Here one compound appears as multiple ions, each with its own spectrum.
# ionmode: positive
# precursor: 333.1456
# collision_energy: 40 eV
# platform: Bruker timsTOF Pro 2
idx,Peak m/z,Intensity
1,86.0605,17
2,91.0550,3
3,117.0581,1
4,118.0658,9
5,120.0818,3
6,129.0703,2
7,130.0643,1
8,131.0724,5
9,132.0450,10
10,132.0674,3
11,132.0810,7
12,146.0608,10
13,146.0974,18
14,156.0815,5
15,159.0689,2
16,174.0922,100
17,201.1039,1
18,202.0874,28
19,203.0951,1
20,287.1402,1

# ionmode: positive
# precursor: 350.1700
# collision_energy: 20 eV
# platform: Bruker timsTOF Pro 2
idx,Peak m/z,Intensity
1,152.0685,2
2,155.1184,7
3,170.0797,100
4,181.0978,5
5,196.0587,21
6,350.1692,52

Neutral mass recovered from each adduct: 332.1383 from 333.1456 as [M+H]+, 332.1362 from 350.1700 as [M+NH4]+.
Formula: C17H20N2O5
Fragments: from the [M+H]+ precursor, 202.0874 C12H12NO2+; 174.0922 C11H12NO+; 146.0974 C10H12N+; 132.0450 C8H6NO+; 86.0605 C4H8NO+
Smiles: Cc1ccc(N2CCC(C(=O)N3CCOC(C(=O)O)C3)C2=O)cc1
